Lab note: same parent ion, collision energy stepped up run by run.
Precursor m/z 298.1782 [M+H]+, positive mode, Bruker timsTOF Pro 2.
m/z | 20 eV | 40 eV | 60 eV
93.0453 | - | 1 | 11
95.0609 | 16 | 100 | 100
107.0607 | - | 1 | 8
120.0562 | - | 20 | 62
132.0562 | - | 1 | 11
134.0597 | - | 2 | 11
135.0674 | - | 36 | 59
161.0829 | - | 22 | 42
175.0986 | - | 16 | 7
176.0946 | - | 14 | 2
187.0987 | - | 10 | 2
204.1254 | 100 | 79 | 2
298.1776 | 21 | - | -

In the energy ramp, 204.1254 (C10H14N5+) starts as the base peak and 95.0609 (C5H7N2+) ends as it.
Which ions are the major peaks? 204.1254 C10H14N5+; 187.0987 C10H11N4+; 176.0946 C8H10N5+; 175.0986 C9H11N4+; 161.0829 C8H9N4+; 135.0674 C6H7N4+; 134.0597 C6H6N4+; 132.0562 C7H6N3+
Write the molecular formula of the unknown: C15H19N7
Q: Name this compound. N-{imidazo[1,2-b]pyridazin-6-yl}-1-[(3-methyl-1H-pyrazol-4-yl)methyl]pyrrolidin-3-amine
Which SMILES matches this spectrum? Cc1n[nH]cc1CN1CCC(Nc2ccc3nccn3n2)C1
